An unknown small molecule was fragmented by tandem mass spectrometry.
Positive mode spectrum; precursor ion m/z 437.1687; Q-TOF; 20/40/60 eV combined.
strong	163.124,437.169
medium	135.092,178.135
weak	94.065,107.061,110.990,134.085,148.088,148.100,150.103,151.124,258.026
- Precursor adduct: [M+H]+
- What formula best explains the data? C20H28N4O3S2
- Annotation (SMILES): CCN(CC)c1ccc(CNC(=O)c2sccc2S(=O)(=O)N2CCCCC2)cn1
- Name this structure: N-{[6-(diethylamino)pyridin-3-yl]methyl}-3-(piperidine-1-sulfonyl)thiophene-2-carboxamide
